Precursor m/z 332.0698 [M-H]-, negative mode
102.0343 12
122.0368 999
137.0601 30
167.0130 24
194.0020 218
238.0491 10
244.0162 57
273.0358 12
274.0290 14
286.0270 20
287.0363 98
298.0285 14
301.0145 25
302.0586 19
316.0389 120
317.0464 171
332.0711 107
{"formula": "C17H16ClNO4", "precursor_ion": "C17H15ClNO4-", "fragments": "317.0464 C16H12ClNO4-; 316.0389 C16H11ClNO4-; 287.0363 C15H10ClNO3-; 244.0162 C13H7ClNO2-; 194.0020 C9H5ClNO2-", "smiles": "COc1cc(OC)cc(C(=O)Nc2cc(Cl)cc3c2OCC3)c1", "instrument": "Bruker timsTOF Pro 2", "collision_energy": "40 eV", "ccs": "183.7"}
